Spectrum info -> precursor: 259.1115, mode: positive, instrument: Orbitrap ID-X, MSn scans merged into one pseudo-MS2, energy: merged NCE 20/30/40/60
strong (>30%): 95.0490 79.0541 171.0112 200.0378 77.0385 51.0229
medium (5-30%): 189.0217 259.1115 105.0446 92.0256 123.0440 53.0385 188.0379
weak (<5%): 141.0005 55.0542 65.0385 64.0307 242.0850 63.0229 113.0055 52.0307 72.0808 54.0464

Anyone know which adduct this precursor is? [M+H]+. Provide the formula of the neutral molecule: C11H18N2O3S. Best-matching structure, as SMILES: COc1ccccc1S(=O)(=O)NCCC(C)N.
